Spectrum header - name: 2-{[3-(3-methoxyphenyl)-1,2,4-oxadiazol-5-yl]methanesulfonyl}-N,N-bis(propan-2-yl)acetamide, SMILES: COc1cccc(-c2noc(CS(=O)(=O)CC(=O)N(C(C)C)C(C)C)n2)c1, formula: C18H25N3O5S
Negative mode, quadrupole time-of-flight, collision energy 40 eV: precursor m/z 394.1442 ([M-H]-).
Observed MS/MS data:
96.009:234 100.076:95 118.030:180 142.124:208 173.036:999 188.059:538 189.066:65 245.060:101 252.022:38 293.022:23
CCS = 193.6
